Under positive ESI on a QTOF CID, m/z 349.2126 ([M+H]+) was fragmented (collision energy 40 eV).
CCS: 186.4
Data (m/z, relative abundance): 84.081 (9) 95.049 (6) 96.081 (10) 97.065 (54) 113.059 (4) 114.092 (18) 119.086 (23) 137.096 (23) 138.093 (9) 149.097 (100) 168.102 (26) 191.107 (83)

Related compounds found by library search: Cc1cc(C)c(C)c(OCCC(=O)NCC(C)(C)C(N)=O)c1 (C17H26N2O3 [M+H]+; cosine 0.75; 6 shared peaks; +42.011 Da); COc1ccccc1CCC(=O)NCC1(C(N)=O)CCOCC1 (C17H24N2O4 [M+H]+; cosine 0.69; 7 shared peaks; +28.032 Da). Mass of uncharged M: 348.2049. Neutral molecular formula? C19H28N2O4. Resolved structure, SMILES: Cc1cc(C)c(C)c(OCCC(=O)NCC2(C(N)=O)CCOCC2)c1.
